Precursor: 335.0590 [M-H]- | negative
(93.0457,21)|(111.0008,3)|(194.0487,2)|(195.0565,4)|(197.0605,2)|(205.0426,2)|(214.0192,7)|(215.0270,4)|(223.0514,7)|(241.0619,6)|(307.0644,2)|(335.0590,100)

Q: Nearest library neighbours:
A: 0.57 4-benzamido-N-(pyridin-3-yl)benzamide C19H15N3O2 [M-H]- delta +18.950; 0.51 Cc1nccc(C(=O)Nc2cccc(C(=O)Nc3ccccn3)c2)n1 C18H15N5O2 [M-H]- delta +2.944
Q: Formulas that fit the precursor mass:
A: C19H13ClN2O2 (-0.8 ppm), C16H16O6S (-1.4 ppm), C13H14F2O8 (+1.8 ppm); 52 CHNOPSFCl formulas within 5 ppm
Q: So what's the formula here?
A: C19H13ClN2O2
Q: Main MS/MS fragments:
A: 223.0514 C13H7N2O2-; 215.0270 C13H8ClO-; 214.0192 C13H7ClO-; 195.0565 C12H7N2O-; 93.0457 C5H5N2-
Q: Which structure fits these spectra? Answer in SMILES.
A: O=C(Nc1ccncc1)c1ccccc1C(=O)c1ccc(Cl)cc1
Q: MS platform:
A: Orbitrap ID-X
Q: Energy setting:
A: NCE 20/45/60 merged
